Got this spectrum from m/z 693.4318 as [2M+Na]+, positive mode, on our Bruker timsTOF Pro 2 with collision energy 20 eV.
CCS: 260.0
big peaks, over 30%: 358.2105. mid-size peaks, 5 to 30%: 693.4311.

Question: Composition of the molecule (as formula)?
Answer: C18H29N3O3
Question: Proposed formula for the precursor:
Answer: C36H58N6NaO6+
Question: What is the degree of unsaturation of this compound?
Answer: 6
